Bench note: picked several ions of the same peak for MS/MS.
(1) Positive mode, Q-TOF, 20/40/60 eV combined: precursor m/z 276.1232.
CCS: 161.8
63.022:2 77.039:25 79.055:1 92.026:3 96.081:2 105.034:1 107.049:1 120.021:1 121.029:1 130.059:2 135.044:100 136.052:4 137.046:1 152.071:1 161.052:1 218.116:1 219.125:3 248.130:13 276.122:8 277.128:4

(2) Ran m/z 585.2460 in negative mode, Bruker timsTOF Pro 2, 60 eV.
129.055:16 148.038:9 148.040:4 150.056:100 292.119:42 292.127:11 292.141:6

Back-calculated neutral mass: 293.1265 from 276.1232 as [M+H-H2O]+, 293.1266 from 585.2460 as [2M-H]-.
Assigned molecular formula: C15H19NO5. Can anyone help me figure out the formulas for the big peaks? from the [2M-H]- precursor, 292.119 C15H18NO5-, 150.056 C8H8NO2-, 148.040 C8H6NO2-, 129.055 C6H9O3-. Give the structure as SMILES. COc1ccccc1C(=O)NCC1(C(=O)O)CCOCC1.
